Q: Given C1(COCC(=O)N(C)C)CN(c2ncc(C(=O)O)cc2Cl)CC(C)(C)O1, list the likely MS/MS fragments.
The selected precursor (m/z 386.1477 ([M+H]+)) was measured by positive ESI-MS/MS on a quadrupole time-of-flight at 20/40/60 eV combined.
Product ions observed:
86.061	131	C4H8NO+
165.022	79	C8H6ClN2+
175.051	71
185.012	181	C7H6ClN2O2+
197.012	40	C8H6ClN2O2+
211.027	357	C9H8ClN2O2+
239.059	55	C11H12ClN2O2+
283.086	80	C13H16ClN2O3+
296.081	45	C13H15ClN3O3+
314.091	999	C13H17ClN3O4+
368.138	81	C17H23ClN3O4+
386.148	556	C17H25ClN3O5+
CCS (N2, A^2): 186.2
